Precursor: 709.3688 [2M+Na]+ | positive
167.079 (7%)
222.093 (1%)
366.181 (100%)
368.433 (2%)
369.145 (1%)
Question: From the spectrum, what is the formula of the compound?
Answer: C19H25N3O3
Question: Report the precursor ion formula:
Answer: C38H50N6NaO6+
Question: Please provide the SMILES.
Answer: CC(C)(C)c1ccc2[nH]c(C(=O)N3CCOCC3CC(N)=O)cc2c1
Question: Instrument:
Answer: Bruker timsTOF Pro 2
Question: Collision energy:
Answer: 60 eV
Question: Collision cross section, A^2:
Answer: 269.6
